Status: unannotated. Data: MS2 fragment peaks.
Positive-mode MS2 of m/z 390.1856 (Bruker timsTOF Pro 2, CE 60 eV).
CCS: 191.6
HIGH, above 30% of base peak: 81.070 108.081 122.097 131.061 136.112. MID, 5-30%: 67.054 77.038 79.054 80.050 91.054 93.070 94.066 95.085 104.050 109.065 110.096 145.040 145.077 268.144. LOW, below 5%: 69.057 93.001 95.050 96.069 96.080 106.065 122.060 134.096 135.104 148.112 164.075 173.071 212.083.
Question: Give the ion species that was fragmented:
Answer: [M+H]+
Question: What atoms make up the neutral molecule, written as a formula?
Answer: C20H27N3O3S
Question: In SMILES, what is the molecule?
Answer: CCCS(=O)(=O)CCN1CC2CCCC2(c2nc(-c3ccccc3)no2)C1
Question: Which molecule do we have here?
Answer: 5-[(3aS,6aS)-2-[2-(propane-1-sulfonyl)ethyl]-octahydrocyclopenta[c]pyrrol-3a-yl]-3-phenyl-1,2,4-oxadiazole
